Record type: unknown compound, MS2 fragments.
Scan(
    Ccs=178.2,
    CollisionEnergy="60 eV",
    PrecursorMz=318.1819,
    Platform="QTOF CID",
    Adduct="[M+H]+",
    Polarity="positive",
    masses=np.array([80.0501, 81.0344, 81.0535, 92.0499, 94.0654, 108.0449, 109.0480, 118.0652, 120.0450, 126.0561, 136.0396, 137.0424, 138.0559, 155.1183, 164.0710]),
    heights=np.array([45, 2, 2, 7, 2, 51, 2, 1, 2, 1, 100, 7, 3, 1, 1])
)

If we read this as [M+H]+, the neutral should be 318.1819 - 1.0073 = 317.1746 Da.
22 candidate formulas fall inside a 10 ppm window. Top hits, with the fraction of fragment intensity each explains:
C10H23N9OS 0.0 ppm, 98%
C17H23N3O3 +2.2 ppm, 96%
C12H24ClN7O +4.8 ppm, 93%
C11H24N7O2P +5.4 ppm, 95%
C10H20FN9O2 +7.0 ppm, 95%
Result: C17H23N3O3 (+2.2 ppm, RDBE 8). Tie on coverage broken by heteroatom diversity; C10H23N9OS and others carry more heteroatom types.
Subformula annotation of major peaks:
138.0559 C7H8NO2+, loss of C10H16N2O
136.0396 C7H6NO2+, loss of C10H18N2O
108.0449 C6H6NO+, loss of C11H18N2O2
92.0499 C6H6N+, loss of C11H18N2O3
80.0501 C5H6N+, loss of C12H18N2O3
Each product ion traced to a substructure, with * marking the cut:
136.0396 *Oc1nc(C)ccc1C(*)=O
108.0449 *Oc1nc(C)ccc1*
92.0499 *c1ccc(C)nc1*
Result: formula C17H23N3O3, SMILES Cc1ccc(C(=O)N2CCCC3C(=O)N(C)CC32)c(OCC)n1
